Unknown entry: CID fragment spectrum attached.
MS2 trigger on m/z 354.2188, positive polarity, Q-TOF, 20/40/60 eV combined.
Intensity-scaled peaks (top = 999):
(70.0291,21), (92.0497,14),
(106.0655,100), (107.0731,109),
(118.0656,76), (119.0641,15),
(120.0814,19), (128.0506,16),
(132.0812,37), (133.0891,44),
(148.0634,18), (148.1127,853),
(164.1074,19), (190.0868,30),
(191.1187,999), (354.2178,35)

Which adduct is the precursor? [M+H]+
Q: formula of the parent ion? C21H28N3O2+
Give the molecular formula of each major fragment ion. 191.1187 C11H15N2O+; 148.1127 C10H14N+; 118.0656 C8H8N+; 107.0731 C7H9N+; 106.0655 C7H8N+
Which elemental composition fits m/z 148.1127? C10H14N+
Formula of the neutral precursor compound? C21H27N3O2
Sum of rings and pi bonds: 10
Any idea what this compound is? N-[2-methyl-1-(3-methylpyridin-2-yl)propyl]-3-phenylmorpholine-4-carboxamide
SMILES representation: Cc1cccnc1C(NC(=O)N1CCOCC1c1ccccc1)C(C)C
